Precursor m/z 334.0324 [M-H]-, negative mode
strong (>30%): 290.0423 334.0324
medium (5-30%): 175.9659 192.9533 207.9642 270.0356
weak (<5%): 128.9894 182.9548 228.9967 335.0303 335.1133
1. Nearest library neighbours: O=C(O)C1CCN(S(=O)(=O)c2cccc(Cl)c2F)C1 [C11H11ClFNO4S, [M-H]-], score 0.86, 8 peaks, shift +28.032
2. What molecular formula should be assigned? C13H15ClFNO4S
3. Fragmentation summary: 290.0423 C12H14ClFNO2S-, 270.0356 C12H13ClNO2S-, 192.9533 C6H3ClFO2S-
4. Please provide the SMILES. CC1CC(C(=O)O)CCN1S(=O)(=O)c1cccc(Cl)c1F
5. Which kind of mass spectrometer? Bruker timsTOF Pro 2
6. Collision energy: 20 eV
7. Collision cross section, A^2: 178.2
